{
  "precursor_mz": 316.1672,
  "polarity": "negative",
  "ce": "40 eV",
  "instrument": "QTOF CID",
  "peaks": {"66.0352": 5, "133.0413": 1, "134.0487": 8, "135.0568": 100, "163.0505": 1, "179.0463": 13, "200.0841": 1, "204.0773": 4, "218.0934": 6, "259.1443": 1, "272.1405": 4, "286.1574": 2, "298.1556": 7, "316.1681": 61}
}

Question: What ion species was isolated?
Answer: [M-H]-
Question: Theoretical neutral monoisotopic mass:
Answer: 317.1739
Question: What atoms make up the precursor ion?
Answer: C17H22N3O3-
Question: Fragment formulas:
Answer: 298.1556 C17H20N3O2-, 218.0934 C11H12N3O2-, 179.0463 C8H7N2O3-, 135.0568 C7H7N2O-, 134.0487 C7H6N2O-
Question: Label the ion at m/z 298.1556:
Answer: C17H20N3O2-
Question: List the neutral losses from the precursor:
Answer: H2O (water) to 298.1556
Question: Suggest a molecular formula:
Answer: C17H23N3O3
Question: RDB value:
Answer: 8
Question: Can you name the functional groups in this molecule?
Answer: amide, morpholine, pyrimidine
Question: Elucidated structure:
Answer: O=C(c1cc(=O)[nH]c(C2CC2)n1)N1CCOC2(CCCCC2)C1
